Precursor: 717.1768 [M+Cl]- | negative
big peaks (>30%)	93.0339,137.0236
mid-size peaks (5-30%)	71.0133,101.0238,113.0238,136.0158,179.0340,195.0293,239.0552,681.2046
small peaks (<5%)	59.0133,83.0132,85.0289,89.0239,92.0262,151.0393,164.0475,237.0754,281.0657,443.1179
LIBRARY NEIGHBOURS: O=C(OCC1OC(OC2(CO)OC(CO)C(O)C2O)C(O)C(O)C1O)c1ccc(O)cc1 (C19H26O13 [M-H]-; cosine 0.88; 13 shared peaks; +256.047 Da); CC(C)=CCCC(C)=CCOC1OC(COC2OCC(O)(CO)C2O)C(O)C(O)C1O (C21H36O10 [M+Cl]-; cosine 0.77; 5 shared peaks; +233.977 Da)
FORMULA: C31H38O17
NAME: Tenuifoliside A
SMILES: COc1cc(C=CC(=O)OC2C(O)C(CO)OC2(CO)OC2OC(COC(=O)c3ccc(O)cc3)C(O)C(O)C2O)cc(OC)c1OC
REPORTED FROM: Polygala tenuifolia, Polygala sibirica
INSTRUMENT: Orbitrap ID-X
COLLISION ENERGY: stepped or merged NCE 15/20/60
